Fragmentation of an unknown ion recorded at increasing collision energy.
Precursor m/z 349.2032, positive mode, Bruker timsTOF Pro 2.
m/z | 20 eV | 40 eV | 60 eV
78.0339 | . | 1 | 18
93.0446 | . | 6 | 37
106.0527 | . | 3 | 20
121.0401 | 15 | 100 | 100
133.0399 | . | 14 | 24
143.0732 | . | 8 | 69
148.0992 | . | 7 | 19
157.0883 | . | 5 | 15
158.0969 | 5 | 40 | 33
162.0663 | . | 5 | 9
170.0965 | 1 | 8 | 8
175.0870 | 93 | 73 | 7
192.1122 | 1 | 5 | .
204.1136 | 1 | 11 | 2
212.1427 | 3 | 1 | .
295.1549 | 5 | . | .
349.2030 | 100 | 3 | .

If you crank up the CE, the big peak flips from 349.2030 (C21H25N4O+) to 121.0401 (C6H5N2O+).
Q: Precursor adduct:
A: [M+H]+
Q: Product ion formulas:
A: 204.1136 C11H14N3O+, 175.0870 C10H11N2O+, 158.0969 C11H12N+, 157.0883 C11H11N+, 148.0992 C9H12N2+, 143.0732 C10H9N+, 133.0399 C7H5N2O+, 121.0401 C6H5N2O+
Q: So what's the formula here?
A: C21H24N4O
Q: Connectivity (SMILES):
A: Cc1ccc2[nH]cc(CCNC(=O)c3ccc(NCC4CC4)nc3)c2c1
